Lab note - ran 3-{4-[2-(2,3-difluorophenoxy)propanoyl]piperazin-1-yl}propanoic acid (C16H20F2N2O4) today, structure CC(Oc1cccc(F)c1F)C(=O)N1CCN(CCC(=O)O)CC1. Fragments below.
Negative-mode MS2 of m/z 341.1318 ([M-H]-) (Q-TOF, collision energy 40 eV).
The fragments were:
113.022 123 C6H3F2-
129.016 618 C6H3F2O-
183.026 999 C9H5F2O2-
229.102 87
Ion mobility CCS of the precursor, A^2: 177.0
